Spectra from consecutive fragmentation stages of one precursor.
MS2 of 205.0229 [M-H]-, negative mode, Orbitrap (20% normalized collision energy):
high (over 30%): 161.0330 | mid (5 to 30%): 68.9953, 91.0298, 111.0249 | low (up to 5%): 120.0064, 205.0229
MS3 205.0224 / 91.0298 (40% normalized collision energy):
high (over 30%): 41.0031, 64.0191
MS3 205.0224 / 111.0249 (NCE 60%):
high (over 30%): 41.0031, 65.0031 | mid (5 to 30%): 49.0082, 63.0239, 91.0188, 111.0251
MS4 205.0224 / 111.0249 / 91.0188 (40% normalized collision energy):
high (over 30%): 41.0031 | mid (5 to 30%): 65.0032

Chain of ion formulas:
C7H4F3N2O2-, minus C2HF3O2 gives C5H3N2-
- Neutral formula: C7H5F3N2O2
- Top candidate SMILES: OC(=O)c1cc(C)nc(C(F)(F)F)n1
- Name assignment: 6-methyl-2-(trifluoromethyl)pyrimidine-4-carboxylic acid
